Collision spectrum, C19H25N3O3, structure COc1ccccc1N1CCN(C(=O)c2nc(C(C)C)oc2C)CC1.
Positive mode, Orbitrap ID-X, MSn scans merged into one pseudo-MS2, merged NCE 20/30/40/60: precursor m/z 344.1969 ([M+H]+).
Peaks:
221.1285 = 100 <C12H17N2O2+>
195.1127 = 96 <C10H15N2O2+>
151.0865 = 68 <C8H11N2O+>
170.0812 = 64
301.1548 = 60 <C17H21N2O3+>
109.0396 = 40 <C5H5N2O+>
82.0650 = 26 <C5H8N+>
344.1966 = 23 <C19H26N3O3+>
68.0130 = 19 <C3H2NO+>
67.0290 = 18
152.0705 = 17 <C8H10NO2+>
43.0542 = 15 <C3H7+>
43.0178 = 12
41.0386 = 11 <C3H5+>
55.0542 = 10 <C4H7+>
45.0335 = 9
135.0552 = 6 <C7H7N2O+>
110.0599 = 5 <C6H8NO+>
124.0756 = 5 <C7H10NO+>
136.0631 = 5 <C7H8N2O+>
